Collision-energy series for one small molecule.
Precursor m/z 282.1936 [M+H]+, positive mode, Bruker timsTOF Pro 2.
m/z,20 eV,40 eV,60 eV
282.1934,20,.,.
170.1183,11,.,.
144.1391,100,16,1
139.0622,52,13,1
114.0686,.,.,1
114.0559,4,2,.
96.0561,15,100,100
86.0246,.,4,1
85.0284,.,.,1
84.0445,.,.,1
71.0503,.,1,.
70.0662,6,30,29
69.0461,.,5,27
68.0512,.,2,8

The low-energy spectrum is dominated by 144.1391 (C8H18NO+), the high-energy spectrum by 96.0561 (C4H6N3+).
Q: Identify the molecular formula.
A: C13H23N5O2
Q: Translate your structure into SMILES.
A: CC(C)COC1CCN(C(=O)NCc2ncn(C)n2)C1
